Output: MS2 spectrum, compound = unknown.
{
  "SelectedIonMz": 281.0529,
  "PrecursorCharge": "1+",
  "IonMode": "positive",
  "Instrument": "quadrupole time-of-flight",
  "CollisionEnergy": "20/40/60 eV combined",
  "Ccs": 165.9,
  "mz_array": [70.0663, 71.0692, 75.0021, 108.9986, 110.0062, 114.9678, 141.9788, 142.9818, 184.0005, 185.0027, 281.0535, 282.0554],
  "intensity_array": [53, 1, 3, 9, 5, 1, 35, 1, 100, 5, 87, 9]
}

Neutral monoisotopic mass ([M+H]+): 281.0529 - 1.0073 = 280.0456 Da
53 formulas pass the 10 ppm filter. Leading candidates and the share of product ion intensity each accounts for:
C11H12N4OS2 +1.3 ppm, 95%
C8H8ClF3N6 +1.8 ppm, 93%
C8H10F2N4O3S +5.2 ppm, 95%
NOTE: C11H12N4OS2 and C8H10F2N4O3S tie on coverage -> reporting C11H12N4OS2 (+1.3 ppm, RDBE 8)
Assign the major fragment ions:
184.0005 C6H6N3S2+, loss of C5H7NO
70.0663 C4H8N+, loss of C7H5N3OS2; pyrrolinium (proline/pyrrolidine immonium)
Fragments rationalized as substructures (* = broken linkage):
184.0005 *Nc1nc(-c2cccs2)ns1
70.0663 *C1CCCN1
Pretty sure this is N-[3-(thiophen-2-yl)-1,2,4-thiadiazol-5-yl]pyrrolidine-2-carboxamide, C11H12N4OS2, SMILES O=C(Nc1nc(-c2cccs2)ns1)C1CCCN1.
